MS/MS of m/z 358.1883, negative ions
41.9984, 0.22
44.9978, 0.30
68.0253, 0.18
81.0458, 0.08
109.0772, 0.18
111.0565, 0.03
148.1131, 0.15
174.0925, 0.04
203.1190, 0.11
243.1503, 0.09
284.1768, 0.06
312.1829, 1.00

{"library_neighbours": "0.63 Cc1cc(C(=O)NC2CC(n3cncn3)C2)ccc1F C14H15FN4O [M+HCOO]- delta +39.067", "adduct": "[M+HCOO]-", "neutral_mass": "313.1903", "candidate_formulas": "C17H23N5O (-0.5 ppm), C9H27N7O3S (+1.6 ppm), C16H27NO5 (+3.7 ppm); 9 CHNOPSFCl formulas within 5 ppm", "formula": "C17H23N5O", "diagnostic_ions": "41.9984 = cyanate", "groups": "urea; benzene ring", "smiles": "CC(C)(C)c1ccc(NC(=O)N2CC(Cn3ccnn3)C2)cc1", "instrument": "Orbitrap ID-X, MSn scans merged into one pseudo-MS2", "collision_energy": "stepped or merged NCE 15/20/40/60"}
